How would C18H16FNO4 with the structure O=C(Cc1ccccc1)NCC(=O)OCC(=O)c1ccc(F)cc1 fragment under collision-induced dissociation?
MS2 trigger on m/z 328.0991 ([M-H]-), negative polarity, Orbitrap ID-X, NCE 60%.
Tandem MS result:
m/e	abundance
95.0296	100
153.0349	43
41.9980	21
137.0402	12
117.0338	7
123.0244	6
125.0401	6
139.0193	5
93.0338	3
174.0553	3
41.0027	3
91.0545	2
